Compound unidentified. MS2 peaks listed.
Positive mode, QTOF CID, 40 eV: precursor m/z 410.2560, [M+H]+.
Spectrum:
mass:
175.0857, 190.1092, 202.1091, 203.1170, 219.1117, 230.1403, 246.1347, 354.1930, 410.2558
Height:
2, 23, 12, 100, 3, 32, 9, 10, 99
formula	C23H31N5O2
smiles	Cc1cc(C(C)(C)C)ccc1OCC(O)Cn1cnc2c(N3CCCC3)ncnc21
